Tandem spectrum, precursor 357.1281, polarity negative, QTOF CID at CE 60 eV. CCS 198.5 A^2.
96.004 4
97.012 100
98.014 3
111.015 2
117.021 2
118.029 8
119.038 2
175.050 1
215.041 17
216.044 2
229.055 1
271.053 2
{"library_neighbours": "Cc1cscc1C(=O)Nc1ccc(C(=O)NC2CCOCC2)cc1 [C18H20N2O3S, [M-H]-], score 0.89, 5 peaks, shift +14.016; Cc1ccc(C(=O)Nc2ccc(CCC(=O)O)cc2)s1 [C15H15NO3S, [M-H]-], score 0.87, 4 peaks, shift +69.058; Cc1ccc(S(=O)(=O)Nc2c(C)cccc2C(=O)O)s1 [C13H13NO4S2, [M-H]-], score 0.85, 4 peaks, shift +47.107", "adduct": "[M-H]-", "candidate_formulas": "C19H22N2O3S (+0.7 ppm), C20H23O4P (+5.5 ppm), C10H21F2N6O4P (+6.6 ppm); 90 CHNOPSFCl formulas within 10 ppm", "formula": "C19H22N2O3S", "groups": "amide, benzene ring, thiophene", "smiles": "N(C(=O)c1csc(C)c1)c1ccc(C(=O)N(C)C2CCOCC2)cc1"}
